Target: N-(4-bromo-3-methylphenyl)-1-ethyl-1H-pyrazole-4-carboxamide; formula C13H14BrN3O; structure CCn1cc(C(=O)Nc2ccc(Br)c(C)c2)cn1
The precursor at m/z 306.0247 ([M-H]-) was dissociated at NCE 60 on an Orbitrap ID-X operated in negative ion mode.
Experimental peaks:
65.0139 3 C3HN2-
67.0295 53 C3H3N2-
78.9182 100 Br-
95.0608 51 C5H7N2-
183.9757 7
